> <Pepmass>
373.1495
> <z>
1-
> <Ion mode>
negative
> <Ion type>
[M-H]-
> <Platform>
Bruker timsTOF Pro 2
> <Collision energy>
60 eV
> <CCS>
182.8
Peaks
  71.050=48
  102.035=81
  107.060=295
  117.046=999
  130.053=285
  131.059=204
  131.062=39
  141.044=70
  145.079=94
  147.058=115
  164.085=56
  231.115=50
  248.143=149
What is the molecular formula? C16H21F3N4O3. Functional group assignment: amide; imide; alcohol; aniline nitrogen; urea; benzene ring; piperidine. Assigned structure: O=C(CNc1ccccc1N1CCC(O)CC1)NC(=O)NCC(F)(F)F.
